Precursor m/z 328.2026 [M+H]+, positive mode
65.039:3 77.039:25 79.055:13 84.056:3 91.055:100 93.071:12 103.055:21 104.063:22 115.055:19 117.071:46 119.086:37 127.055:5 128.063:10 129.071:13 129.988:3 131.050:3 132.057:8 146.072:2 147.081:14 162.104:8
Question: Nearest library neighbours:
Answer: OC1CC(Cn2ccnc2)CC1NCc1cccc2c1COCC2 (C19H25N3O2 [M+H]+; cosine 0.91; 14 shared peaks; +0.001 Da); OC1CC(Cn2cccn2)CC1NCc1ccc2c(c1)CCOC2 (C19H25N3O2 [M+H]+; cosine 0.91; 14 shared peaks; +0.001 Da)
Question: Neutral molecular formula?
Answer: C19H25N3O2
Question: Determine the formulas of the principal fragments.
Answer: 119.086 C9H11+; 117.071 C9H9+; 104.063 C8H8+; 91.055 C7H7+; 77.039 C6H5+
Question: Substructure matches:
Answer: alcohol; secondary amine; benzene ring; pyrazole
Question: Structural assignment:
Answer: c1ccc(CNC2CC(Cn3cccn3)CC2O)c2c1CCOC2
Question: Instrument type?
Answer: Bruker timsTOF Pro 2
Question: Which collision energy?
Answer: 60 eV
Question: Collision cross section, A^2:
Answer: 177.3
